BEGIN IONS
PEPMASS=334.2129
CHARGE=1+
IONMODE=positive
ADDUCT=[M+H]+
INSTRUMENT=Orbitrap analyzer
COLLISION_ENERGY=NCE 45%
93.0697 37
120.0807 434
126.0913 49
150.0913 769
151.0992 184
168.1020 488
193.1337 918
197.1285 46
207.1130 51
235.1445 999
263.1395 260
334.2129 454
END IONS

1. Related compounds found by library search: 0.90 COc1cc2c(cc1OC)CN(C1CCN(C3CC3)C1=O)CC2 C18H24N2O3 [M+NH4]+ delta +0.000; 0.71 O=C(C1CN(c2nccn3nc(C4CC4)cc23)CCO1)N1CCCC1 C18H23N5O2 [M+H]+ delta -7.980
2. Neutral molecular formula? C18H27N3O3
3. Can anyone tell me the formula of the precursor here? C18H28N3O3+
4. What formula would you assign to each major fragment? 263.1395 C14H19N2O3+; 235.1445 C13H19N2O2+; 207.1130 C11H15N2O2+; 193.1337 C11H17N2O+; 168.1020 C9H14NO2+; 151.0992 C9H13NO+; 150.0913 C9H12NO+; 120.0807 C8H10N+
5. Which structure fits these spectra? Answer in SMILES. COc1c(C)cnc(CN2CCOC(C(=O)N3CCCC3)C2)c1C
